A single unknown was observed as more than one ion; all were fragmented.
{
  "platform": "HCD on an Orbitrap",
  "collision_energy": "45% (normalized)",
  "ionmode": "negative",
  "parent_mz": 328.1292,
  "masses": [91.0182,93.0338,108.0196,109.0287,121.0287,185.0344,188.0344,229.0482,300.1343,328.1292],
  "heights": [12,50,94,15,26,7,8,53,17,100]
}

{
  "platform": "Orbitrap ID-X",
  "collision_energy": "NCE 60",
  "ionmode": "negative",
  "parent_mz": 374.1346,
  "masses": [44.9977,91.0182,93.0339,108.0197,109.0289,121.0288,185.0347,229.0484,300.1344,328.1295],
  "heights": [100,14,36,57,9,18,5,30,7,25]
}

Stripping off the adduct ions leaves 329.1365 from 328.1292 as [M-H]-; 329.1364 from 374.1346 as [M+HCOO]-.
formula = C17H19N3O4
fragments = from the [M+HCOO]- precursor, 328.1295 C17H18N3O4-; 121.0288 C7H5O2-; 108.0197 C4H2N3O-; 93.0339 C6H5O-; 44.9977 CHO2-
smiles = c1(C(=O)Nc2cnn(CC3CCOCC3)c2)ccc2c(c1)OCO2
